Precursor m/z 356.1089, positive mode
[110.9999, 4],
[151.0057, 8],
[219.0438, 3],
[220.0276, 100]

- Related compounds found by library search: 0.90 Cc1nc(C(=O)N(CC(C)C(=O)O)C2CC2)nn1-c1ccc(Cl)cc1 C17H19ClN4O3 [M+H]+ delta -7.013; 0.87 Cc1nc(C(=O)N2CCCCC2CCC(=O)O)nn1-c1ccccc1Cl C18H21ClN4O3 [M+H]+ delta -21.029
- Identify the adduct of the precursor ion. [M+H]+
- Formula: C15H16ClF2N5O
- Assign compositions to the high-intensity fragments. 220.0276 C10H7ClN3O+; 110.9999 C6H4Cl+
- SMILES: Cc1nn(-c2cccc(Cl)c2)nc1C(=O)N1CCNCC1C(F)F
- MS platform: Bruker timsTOF Pro 2
- Which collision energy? 40 eV
- Collision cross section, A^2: 189.0
